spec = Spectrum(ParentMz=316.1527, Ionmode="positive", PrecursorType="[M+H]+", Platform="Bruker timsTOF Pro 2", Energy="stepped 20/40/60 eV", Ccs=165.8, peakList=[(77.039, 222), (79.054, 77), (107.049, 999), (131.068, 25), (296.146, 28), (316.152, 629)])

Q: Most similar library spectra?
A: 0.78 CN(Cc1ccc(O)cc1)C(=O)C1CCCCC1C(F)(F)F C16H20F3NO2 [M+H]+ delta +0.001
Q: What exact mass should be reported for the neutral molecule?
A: 315.1446
Q: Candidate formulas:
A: C8H23Cl2N9 (+0.2 ppm), C16H20F3NO2 (+2.6 ppm), C8H19F2N7O4 (-3.9 ppm); 36 CHNOPSFCl formulas within 10 ppm
Q: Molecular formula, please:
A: C16H20F3NO2
Q: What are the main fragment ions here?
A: 107.049 C7H7O+; 79.054 C6H7+; 77.039 C6H5+
Q: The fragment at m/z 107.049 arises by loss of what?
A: C9H14F3NO
Q: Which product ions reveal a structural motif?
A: 77.039 = phenyl
Q: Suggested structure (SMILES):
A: CN(Cc1cccc(O)c1)C(=O)C1CCCCC1C(F)(F)F
